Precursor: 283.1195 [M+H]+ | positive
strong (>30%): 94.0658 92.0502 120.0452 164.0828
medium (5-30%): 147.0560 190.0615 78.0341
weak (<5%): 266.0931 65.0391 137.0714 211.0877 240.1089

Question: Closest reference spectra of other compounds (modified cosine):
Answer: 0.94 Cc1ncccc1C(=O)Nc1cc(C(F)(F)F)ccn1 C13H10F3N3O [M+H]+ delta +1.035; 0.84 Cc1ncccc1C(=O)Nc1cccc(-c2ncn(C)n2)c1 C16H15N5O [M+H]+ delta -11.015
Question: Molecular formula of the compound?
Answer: C15H14N4O2
Question: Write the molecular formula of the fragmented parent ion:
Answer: C15H15N4O2+
Question: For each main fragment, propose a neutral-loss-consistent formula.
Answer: 120.0452 C7H6NO+; 94.0658 C6H8N+; 92.0502 C6H6N+
Question: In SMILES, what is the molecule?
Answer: c1(C)oc2ncnc(NC(=O)c3cccnc3C)c2c1C
Question: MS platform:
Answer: Bruker timsTOF Pro 2
Question: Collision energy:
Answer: 40 eV
Question: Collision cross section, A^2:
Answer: 166.6
